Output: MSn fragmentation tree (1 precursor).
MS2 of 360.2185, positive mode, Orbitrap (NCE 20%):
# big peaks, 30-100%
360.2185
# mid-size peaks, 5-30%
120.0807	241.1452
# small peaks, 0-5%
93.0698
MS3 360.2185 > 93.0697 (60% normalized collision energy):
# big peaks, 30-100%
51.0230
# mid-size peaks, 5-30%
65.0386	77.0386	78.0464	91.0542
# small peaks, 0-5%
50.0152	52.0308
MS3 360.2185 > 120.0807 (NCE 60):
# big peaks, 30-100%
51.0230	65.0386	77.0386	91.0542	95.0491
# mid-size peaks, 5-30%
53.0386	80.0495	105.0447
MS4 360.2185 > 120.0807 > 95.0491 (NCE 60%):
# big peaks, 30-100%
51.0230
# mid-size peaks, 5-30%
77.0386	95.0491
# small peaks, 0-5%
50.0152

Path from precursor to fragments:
C22H26N5+ -(C15H17N5)-> C7H9+
C22H26N5+ -(C14H16N4)-> C8H10N+
{"adduct": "[M+H]+", "formula": "C22H25N5", "class": "Organoheterocyclic compounds > Quinolines and derivatives > Imidazoquinolines", "smiles": "NCc1ccc(Cn2c(CCCC)nc3c(N)nc4ccccc4c32)cc1", "name": "TLR7/8 agonist 1"}
